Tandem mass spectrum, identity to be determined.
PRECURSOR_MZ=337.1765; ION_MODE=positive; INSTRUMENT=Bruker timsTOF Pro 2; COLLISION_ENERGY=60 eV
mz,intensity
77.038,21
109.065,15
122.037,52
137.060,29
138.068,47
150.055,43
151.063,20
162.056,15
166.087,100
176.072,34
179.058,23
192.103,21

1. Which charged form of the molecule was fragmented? [M+H]+
2. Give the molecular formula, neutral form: C17H24N2O5
3. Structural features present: carboxylic acid; lactam; methoxy; tertiary amine; benzene ring
4. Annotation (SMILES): O(C)c1cc(OC)cc(N2CCC(N(CCC)CC(=O)O)C2=O)c1
